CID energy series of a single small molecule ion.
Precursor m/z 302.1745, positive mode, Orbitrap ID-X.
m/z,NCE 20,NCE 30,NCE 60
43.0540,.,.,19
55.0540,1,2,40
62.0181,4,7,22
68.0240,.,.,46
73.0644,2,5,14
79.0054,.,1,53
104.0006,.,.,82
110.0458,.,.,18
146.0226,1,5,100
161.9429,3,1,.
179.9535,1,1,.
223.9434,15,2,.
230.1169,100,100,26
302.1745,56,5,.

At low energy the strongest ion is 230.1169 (C9H17ClN5+), but at high energy 146.0226 (C3H5ClN5+) outgrows it.
In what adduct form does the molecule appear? [M+H]+. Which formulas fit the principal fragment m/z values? 230.1169 C9H17ClN5+; 146.0226 C3H5ClN5+; 110.0458 C3H4N5+; 73.0644 C4H9O+; 55.0540 C4H7+; 43.0540 C3H7+. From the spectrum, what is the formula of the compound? C13H24ClN5O. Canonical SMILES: CCCCCCNc1nc(Cl)nc(NC(C)(C)CO)n1.
